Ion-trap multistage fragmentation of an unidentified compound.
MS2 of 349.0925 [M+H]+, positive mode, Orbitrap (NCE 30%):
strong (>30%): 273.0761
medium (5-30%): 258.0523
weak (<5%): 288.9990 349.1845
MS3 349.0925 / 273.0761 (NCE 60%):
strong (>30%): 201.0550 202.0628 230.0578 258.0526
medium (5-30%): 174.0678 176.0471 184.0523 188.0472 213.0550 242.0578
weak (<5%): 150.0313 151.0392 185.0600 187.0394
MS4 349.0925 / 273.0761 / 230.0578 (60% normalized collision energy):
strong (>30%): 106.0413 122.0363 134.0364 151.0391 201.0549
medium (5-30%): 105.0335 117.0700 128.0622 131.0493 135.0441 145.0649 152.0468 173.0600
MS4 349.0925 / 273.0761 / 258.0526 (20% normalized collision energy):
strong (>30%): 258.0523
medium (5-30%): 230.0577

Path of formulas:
C17H17O8+, minus C2H4O3 gives C15H13O5+, minus C2H3O gives C13H10O4+
C17H17O8+, minus C2H4O3 gives C15H13O5+, minus CH3 gives C14H10O5+
{"formula": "C17H16O8", "smiles": "COC(=O)c1c(O)cc(C)cc1Oc1c(OC)cc(O)cc1C(=O)O"}
